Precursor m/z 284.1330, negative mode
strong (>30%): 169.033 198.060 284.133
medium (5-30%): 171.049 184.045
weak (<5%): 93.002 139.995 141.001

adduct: [M-H]-
formula: C14H23NO3S
fragments: 198.060 C9H12NO2S-; 171.049 C8H11O2S-; 169.033 C8H9O2S-
groups: sulfone, alcohol, aniline nitrogen, benzene ring
smiles: CCS(=O)(=O)c1ccc(NCC(C)(O)C(C)C)cc1
instrument: Bruker timsTOF Pro 2
collision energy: 20 eV
ccs: 171.6
